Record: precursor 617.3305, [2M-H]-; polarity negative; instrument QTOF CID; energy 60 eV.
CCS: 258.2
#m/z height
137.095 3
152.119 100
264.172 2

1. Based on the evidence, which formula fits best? C15H23N3O4
2. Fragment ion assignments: 152.119 C8H14N3-
3. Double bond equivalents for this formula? 6
4. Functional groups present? carboxylic acid, amide, pyrazole
5. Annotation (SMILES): Cn1nc(C(C)(C)C)cc1NC(=O)C1(C(=O)O)CCOCC1
